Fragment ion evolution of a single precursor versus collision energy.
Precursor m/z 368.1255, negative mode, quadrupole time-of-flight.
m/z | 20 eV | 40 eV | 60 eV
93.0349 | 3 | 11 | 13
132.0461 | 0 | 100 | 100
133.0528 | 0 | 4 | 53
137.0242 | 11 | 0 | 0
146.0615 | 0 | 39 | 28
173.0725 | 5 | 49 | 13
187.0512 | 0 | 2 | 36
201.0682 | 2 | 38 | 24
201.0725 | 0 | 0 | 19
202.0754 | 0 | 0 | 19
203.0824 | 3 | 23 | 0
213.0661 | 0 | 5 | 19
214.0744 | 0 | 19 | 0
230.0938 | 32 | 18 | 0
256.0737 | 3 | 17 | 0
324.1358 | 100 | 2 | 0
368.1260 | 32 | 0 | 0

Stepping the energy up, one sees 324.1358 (C18H18N3O3-) lose its lead to 132.0461 (C8H6NO-).
Question: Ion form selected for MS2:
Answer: [M-H]-
Question: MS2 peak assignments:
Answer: 324.1358 C18H18N3O3-, 230.0938 C12H12N3O2-, 203.0824 C11H11N2O2-, 202.0754 C11H10N2O2-, 201.0682 C11H9N2O2-, 173.0725 C10H9N2O-, 137.0242 C7H5O3-, 132.0461 C8H6NO-
Question: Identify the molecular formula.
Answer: C19H19N3O5
Question: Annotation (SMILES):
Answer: Cc1oc(CN(C)C(=O)c2cc(C3CC3)nc3onc(C)c23)cc1C(=O)O
